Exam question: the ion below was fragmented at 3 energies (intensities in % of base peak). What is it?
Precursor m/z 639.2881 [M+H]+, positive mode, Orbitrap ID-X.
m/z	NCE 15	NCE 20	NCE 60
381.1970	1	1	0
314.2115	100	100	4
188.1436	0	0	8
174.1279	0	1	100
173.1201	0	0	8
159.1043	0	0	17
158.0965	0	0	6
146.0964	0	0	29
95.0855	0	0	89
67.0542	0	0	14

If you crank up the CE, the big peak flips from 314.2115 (C20H28NO2+) to 174.1279 (C12H16N+).
Which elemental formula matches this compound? C31H36F6N6O2. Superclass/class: Organoheterocyclic compounds / Benzazepines. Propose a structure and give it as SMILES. Cc1cc(C)c2c(c1)C(N(Cc1cc(C(F)(F)F)cc(C(F)(F)F)c1)c1nnn(C)n1)CCCN2CC1CCC(C(=O)O)CC1. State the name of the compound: Evacetrapib.
